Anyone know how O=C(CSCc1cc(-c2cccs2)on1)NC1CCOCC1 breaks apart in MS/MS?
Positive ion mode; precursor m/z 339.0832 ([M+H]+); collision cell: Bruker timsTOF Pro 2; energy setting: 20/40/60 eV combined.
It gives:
strong (>30%): 97.0111 136.0220 [C7H6NS+] 210.0047 [C9H8NOS2+] 237.9995 [C10H8NO2S2+] 339.0839 [C15H19N2O3S2+]
medium (5-30%): 85.0647 [C5H9O+] 109.0109 110.9903 [C5H3OS+] 121.0111 154.9989 164.0166 [C8H6NOS+] 164.9831 165.0245 [C8H7NOS+] 191.9940 [C9H6NS2+] 212.0015 239.9953
weak (<5%): 102.0916 [C5H12NO+] 188.0740 [C8H14NO2S+] 195.9889 [C8H6NOS2+] 237.0155 [C10H9N2OS2+]
Ion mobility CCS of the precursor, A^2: 183.5
